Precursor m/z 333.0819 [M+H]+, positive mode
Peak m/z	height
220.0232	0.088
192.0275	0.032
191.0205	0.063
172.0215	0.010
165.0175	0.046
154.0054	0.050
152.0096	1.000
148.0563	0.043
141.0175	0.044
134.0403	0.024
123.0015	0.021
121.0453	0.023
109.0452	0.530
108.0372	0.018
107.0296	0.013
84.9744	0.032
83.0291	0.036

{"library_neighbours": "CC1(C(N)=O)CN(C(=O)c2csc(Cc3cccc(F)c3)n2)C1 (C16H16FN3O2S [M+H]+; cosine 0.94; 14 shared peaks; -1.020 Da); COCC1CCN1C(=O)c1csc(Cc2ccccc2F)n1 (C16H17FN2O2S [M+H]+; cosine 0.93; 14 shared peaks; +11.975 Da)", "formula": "C15H13FN4O2S", "fragments": "220.0232 C11H7FNOS+, 192.0275 C10H7FNS+, 191.0205 C10H6FNS+, 109.0452 C7H6F+", "smiles": "CC(NC(=O)c1csc(Cc2cccc(F)c2)n1)c1ncon1", "instrument": "Bruker timsTOF Pro 2", "collision_energy": "60 eV", "ccs": "177.6"}
